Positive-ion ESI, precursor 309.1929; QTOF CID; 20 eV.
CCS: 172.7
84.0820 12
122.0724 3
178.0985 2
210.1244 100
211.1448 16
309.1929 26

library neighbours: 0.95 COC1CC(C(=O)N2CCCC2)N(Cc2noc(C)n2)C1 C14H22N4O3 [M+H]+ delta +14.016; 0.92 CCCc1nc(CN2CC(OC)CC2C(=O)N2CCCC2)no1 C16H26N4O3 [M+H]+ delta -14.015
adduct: [M+H]+
neutral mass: 308.1848
candidate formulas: C15H24N4O3 (+2.5 ppm), C13H29N2O4P (-2.8 ppm), C10H25ClN8O (+5.3 ppm), C15H24F4N2 (-6.3 ppm), C15H27ClF2N2 (+8.2 ppm); 14 CHNOPSFCl formulas within 10 ppm
formula: C15H24N4O3
fragments: 211.1448 C11H19N2O2+, 210.1244 C10H16N3O2+, 84.0820 C5H10N+
groups: amide, methoxy, tertiary amine, pyrrolidine
smiles: CCc1nc(CN2CC(OC)CC2C(=O)N2CCCC2)no1
